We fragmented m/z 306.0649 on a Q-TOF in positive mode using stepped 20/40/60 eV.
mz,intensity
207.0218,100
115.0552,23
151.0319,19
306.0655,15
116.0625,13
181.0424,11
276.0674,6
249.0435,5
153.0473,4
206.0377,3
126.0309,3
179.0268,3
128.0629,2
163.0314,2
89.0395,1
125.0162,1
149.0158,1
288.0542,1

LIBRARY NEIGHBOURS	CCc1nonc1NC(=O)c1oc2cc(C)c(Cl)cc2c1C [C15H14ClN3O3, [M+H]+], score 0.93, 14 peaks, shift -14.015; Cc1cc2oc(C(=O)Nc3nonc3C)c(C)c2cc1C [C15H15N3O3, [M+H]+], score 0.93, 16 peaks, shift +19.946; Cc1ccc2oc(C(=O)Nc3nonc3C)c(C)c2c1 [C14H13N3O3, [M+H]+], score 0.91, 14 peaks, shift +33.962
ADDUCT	[M+H]+
FORMULA	C14H12ClN3O3
FRAGMENTS	207.0218 C11H8ClO2+; 206.0377 C11H9ClNO+; 181.0424 C10H10ClO+; 153.0473 C9H10Cl+; 151.0319 C9H8Cl+; 116.0625 C9H8+; 115.0552 C9H7+
SMILES	c12cc(C)c(Cl)cc1c(C)c(C(=O)Nc1nonc1C)o2
